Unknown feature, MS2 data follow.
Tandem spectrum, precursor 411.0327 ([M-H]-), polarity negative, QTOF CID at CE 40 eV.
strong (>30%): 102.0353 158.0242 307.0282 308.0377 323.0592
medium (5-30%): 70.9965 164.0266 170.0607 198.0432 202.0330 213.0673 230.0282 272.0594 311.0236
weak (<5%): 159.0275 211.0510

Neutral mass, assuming [M-H]-: 411.0327 + 1.0073 = 412.0400 Da.
Of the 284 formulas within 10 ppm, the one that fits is C19H13ClN4O3S (+0.7 ppm, RDBE 15).
The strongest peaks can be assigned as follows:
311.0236 C16H8ClN2O3-, loss of C3H4N2S
158.0242 C9H4NO2-, loss of C10H8ClN3OS
102.0353 C7H4N-, loss of C12H8ClN3O3S
Proposed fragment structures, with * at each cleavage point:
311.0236 *C(=O)Nc1c(C(=O)Nc2cccc(Cl)c2)oc2ccccc12
Confirmed: Cc1nnsc1C(=O)Nc1c(C(=O)Nc2cccc(Cl)c2)oc2ccccc12 (C19H13ClN4O3S).
